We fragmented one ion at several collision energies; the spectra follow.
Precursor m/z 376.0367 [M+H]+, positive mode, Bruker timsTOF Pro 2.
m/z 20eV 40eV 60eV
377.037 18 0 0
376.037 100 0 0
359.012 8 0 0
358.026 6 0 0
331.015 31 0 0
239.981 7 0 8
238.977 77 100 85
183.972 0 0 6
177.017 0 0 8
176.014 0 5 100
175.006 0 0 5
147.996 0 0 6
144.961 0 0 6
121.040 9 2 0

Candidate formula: C16H11Cl2N5O2
Elucidated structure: NC(=O)c1cccc(NC(=O)c2ccn(-c3ccc(Cl)c(Cl)c3)n2)n1
